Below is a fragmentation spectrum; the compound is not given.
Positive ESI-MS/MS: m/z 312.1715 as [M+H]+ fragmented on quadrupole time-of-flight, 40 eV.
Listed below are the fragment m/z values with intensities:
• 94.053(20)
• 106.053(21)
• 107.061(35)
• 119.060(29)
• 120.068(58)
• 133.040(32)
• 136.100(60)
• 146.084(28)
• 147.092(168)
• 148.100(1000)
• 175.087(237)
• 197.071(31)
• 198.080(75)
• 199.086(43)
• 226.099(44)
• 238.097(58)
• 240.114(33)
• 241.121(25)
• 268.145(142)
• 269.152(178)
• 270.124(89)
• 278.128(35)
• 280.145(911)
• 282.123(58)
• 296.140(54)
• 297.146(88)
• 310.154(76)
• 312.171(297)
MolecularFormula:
C18H21N3O2
Structure, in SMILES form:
COc1cccc(C)c1NC(=O)c1ccc(N2CCCC2)nc1
